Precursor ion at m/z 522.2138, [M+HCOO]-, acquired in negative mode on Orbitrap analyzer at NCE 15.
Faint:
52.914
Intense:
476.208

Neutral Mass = 477.2151
Formula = C28H31NO6
Precursor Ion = C29H32NO8-
Smiles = COc1ccc(C2C(C(=O)OCCOc3ccccc3)=C(C)NC3=C2C(=O)CC(C)(C)C3)cc1O
